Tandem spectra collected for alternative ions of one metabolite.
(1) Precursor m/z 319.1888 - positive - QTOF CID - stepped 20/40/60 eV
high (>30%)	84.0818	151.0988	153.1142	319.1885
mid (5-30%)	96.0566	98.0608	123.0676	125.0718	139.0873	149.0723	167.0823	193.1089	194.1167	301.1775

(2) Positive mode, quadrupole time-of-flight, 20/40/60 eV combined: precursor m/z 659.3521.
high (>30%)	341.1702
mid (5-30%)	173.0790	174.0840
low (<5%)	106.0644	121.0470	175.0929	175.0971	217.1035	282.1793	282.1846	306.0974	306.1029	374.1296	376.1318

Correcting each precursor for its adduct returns 318.1815 from 319.1888 as [M+H]+, 318.1814 from 659.3521 as [2M+Na]+.
{"formula": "C15H22N6O2", "fragments": "from the [2M+Na]+ precursor, 341.1702 C15H22N6NaO2+", "smiles": "Cc1nn(C)c(C)c1OCC(=O)N1CCCCC1c1nc[nH]n1"}
